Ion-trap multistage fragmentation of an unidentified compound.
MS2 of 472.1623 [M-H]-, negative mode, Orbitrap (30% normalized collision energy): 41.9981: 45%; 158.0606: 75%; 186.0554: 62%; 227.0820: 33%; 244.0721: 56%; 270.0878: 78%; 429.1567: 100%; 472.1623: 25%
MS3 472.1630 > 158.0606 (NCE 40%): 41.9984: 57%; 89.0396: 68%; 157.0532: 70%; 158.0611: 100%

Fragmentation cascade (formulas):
C25H22N5O5- -(C15H14N4O4)-> C10H8NO-
- Formula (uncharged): C25H23N5O5
- What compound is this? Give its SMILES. Cc1cc(-c2cc(C(=O)NCc3cccc(C4(C)NC(=O)NC4=O)c3)c3c(C)noc3n2)c(C)o1
